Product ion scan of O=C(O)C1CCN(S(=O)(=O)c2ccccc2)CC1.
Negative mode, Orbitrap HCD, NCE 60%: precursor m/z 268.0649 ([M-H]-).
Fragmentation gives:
minor (≤ 5 %) | 79.981 [H2NO2S-], 148.043 [C5H10NO2S-]
intermediate (5–30 %) | 64.970 [HO2S-], 92.050 [C6H6N-], 93.034 [C6H5O-], 156.012 [C6H6NO2S-]
dominant (> 30 %) | 63.962 [O2S-], 141.001 [C6H5O2S-]
